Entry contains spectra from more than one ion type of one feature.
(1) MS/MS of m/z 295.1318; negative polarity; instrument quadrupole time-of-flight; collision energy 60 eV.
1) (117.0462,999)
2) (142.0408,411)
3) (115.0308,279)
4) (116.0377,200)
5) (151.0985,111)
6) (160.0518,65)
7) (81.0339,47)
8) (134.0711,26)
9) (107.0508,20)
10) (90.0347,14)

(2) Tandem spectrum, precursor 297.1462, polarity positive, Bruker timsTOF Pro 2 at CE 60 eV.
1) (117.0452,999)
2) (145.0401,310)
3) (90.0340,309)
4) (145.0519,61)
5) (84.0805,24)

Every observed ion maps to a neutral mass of 296.1391 from 295.1318 as [M-H]-, 296.1389 from 297.1462 as [M+H]+.
Which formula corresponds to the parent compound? C15H16N6O. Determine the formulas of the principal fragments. from the [M-H]- precursor, 151.0985 C7H11N4-; 142.0408 C8H4N3-; 117.0462 C7H5N2-; 116.0377 C7H4N2-; 115.0308 C7H3N2-. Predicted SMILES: [nH]1cnc(C2CCCCN2C(=O)c2cccc3[nH]cnc23)n1.
